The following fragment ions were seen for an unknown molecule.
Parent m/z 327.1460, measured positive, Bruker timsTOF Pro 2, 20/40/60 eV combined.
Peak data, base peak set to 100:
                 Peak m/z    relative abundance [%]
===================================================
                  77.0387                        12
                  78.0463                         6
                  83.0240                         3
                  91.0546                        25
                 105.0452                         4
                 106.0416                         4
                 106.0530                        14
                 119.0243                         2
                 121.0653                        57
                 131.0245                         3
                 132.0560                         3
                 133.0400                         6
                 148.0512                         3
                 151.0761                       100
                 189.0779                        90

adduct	[M+H]+
diagnostic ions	121.0653 = methoxybenzyl; 91.0546 = benzyl/tropylium; 77.0387 = phenyl
formula	C17H18N4O3
rdbe	11
groups	methoxy; aniline nitrogen; benzene ring; pyridine
smiles	O(C)c1cc(OC)ccc1CNc1cc(-c2nc(C)no2)ccn1
